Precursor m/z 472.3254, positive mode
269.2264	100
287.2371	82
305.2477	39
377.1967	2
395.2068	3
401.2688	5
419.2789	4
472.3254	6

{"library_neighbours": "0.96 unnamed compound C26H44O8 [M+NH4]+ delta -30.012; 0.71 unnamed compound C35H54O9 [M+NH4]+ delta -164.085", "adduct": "[M+NH4]+", "candidate_formulas": "C24H37F3N4O (-0.8 ppm), C26H41ClF2N2 (-2.3 ppm), C25H42O7 (-3.3 ppm), C22H42F3N2O2P (-4.5 ppm), C23H42ClF3N2O (-4.8 ppm); 35 CHNOPSFCl formulas within 5 ppm", "formula": "C25H42O7", "precursor_ion": "C25H46NO7+", "fragments": "305.2477 C20H33O2+; 287.2371 C20H31O+; 269.2264 C20H29+", "class": "Prenol lipids / Diterpenoids", "smiles": "C=C1C(OC2OCC(O)C(O)C2O)CC2C(C)(C)C(O)CCC2(C)C1CCC(C)=CCO", "instrument": "Orbitrap ID-X", "collision_energy": "15% (normalized)"}
